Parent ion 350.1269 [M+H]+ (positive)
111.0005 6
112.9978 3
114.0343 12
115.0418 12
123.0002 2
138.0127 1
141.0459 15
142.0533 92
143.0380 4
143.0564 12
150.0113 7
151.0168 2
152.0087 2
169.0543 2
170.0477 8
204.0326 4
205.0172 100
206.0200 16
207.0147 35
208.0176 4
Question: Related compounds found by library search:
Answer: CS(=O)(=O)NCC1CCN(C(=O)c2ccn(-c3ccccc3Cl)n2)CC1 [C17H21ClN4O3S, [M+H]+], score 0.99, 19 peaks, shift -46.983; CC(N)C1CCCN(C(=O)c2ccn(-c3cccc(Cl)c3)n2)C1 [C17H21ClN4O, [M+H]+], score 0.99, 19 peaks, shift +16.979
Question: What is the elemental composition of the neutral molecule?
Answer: C17H20ClN3O3
Question: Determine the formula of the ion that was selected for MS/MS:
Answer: C17H21ClN3O3+
Question: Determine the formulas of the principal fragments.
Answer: 205.0172 C10H6ClN2O+, 204.0326 C10H7ClN3+, 142.0533 C9H6N2+, 111.0005 C6H4Cl+
Question: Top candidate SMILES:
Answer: O=C(NCC(O)COCC1CC1)c1ccn(-c2cccc(Cl)c2)n1
Question: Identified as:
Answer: 1-(3-chlorophenyl)-N-[3-(cyclopropylmethoxy)-2-hydroxypropyl]-1H-pyrazole-3-carboxamide
Question: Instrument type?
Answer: Bruker timsTOF Pro 2
Question: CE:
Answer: 60 eV
Question: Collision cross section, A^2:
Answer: 189.4
